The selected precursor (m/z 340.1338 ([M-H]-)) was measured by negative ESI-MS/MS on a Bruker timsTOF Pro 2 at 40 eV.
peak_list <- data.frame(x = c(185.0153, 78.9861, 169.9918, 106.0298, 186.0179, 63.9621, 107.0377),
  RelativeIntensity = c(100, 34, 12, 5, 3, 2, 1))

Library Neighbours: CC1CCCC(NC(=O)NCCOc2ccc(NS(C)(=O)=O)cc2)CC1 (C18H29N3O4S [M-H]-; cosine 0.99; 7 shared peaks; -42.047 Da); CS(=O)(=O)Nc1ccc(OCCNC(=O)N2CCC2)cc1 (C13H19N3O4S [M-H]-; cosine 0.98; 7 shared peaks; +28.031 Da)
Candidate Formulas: C15H23N3O4S (+0.4 ppm), C8H20F5N7S (-3.0 ppm), C14H28ClNO4S (-4.9 ppm); 53 CHNOPSFCl formulas within 10 ppm
Formula: C15H23N3O4S
Smiles: CS(=O)(=O)Nc1ccc(OCCNC(=O)NC2CCCC2)cc1
